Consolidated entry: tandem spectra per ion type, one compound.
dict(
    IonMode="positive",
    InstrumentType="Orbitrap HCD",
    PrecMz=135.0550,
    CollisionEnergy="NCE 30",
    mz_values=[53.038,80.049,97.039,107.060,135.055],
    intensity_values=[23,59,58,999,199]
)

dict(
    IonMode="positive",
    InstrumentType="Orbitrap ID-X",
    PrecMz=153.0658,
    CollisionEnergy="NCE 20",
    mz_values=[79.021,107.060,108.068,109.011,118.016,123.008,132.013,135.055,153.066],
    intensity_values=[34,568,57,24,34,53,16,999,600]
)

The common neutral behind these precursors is 152.0583 from 135.0550 as [M+H-H2O]+, 152.0585 from 153.0658 as [M+H]+.
1. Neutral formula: C7H8N2O2
2. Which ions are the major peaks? from the [M+H-H2O]+ precursor, 107.060 C6H7N2+
3. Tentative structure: O=C(O)CCc1cnccn1
4. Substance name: 3-(Pyrazin-2-yl)propanoic acid
